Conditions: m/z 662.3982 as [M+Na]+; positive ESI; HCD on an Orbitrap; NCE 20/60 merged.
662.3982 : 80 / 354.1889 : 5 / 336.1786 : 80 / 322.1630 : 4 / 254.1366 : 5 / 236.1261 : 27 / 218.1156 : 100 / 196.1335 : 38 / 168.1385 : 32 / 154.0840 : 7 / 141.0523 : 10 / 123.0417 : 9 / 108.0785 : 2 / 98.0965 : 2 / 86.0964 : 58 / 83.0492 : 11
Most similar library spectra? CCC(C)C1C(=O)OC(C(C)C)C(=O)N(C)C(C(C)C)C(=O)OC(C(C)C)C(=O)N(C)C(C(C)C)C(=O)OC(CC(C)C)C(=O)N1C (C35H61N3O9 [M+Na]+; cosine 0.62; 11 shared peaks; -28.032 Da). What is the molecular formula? C33H57N3O9. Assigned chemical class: Organic acids and derivatives > Peptidomimetics > Depsipeptides. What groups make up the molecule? lactone; lactam. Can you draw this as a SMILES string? N1(C)C(=O)C(C(C)C)OC(=O)C(C(C)C)N(C)C(=O)C(C(C)C)OC(=O)C(C(C)C)N(C)C(=O)C(C(C)C)OC(=O)C1C(C)C. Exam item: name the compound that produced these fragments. Enniatin B. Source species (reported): Fusarium acuminatum, Gibberella tricincta, Gibberella intricans and others.
